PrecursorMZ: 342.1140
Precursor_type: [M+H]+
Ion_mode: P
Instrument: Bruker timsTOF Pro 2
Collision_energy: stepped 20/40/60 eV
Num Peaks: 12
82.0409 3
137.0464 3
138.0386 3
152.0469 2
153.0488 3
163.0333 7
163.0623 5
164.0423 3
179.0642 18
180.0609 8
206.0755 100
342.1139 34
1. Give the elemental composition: C15H15N7OS
2. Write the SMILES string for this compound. Cc1sc2ncnc(NC(C)c3nnc4c(=O)[nH]ccn34)c2c1C
